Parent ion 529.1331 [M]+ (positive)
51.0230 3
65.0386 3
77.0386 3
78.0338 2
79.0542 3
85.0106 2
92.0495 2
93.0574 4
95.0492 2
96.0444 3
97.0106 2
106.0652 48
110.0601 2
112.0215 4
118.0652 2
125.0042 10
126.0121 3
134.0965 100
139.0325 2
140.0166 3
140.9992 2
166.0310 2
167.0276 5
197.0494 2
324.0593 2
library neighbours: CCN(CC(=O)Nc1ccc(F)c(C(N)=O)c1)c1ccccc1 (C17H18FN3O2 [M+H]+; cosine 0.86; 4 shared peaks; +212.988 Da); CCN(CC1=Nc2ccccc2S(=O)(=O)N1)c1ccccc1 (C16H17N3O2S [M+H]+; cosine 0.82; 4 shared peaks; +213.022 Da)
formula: C23H25N6O5S2+
precursor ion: C23H25N6O5S2+
class: Organoheterocyclic compounds > Lactams
name: Cefquinome
smiles: CON=C(C(=O)NC1C(=O)N2C(C(=O)O)=C(C[n+]3cccc4c3CCCC4)CSC12)c1csc(N)n1
instrument: Orbitrap ID-X, MSn scans merged into one pseudo-MS2
collision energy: stepped or merged NCE 15/20/40/60
